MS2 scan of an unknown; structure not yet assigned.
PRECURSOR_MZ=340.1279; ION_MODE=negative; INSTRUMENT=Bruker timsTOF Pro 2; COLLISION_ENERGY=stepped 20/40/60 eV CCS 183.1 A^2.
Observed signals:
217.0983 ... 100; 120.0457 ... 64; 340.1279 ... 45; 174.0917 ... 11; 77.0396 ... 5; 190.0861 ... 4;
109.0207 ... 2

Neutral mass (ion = [M-H]-): 340.1279 + 1.0073 = 341.1352 Da.
Accurate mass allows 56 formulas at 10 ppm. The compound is C16H18F3N3O2 (+0.2 ppm, 8 rings plus double bonds).
Given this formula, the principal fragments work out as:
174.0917 C11H12NO-, loss of C5H5F3N2O
120.0457 C7H6NO-, loss of C9H11F3N2O
77.0396 C6H5-, loss of C10H12F3N3O2
In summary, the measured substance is CC(C)C(NC(=O)c1ccccc1)c1nc(CCC(F)(F)F)no1, of composition C16H18F3N3O2.
